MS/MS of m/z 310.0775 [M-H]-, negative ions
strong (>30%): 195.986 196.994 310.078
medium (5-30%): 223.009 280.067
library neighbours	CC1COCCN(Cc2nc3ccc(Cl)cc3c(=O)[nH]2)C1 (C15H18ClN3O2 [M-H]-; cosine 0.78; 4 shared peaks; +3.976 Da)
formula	C14H18ClN3OS
precursor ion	C14H17ClN3OS-
neutral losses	CH2O (formaldehyde) to 280.067
groups	tertiary amine; benzene ring; morpholine; thiazole; aryl chloride
smiles	Cc1cc(Cl)cc2sc(NCCN3CCOCC3)nc12
instrument	Orbitrap ID-X
collision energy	NCE 45%
